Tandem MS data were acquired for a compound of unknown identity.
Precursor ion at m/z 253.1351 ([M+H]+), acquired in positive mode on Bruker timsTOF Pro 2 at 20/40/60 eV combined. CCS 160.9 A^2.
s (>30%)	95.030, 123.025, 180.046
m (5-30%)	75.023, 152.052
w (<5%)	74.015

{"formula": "C13H17FN2O2", "smiles": "CC(C)(C)NC(=O)CNC(=O)c1ccc(F)cc1"}
